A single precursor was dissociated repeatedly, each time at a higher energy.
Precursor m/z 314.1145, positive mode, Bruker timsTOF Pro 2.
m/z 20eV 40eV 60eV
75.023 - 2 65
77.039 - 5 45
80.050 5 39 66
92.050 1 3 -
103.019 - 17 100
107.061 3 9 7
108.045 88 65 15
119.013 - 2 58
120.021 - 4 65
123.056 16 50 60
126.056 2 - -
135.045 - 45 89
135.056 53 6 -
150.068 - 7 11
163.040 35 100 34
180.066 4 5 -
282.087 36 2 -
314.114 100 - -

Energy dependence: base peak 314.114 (C16H16N3O4+) at low CE -> 103.019 (C7H3O+) at high CE.
adduct	[M+H]+
fragments	282.087 C15H12N3O3+; 163.040 C9H7O3+; 150.068 C7H8N3O+; 135.056 C7H7N2O+; 135.045 C8H7O2+; 123.056 C6H7N2O+; 120.021 C5H2N3O+; 119.013 C7H3O2+
formula	C16H15N3O4
smiles	COC(=O)c1ccc(C(=O)N2CCc3nc[nH]c(=O)c3C2)cc1
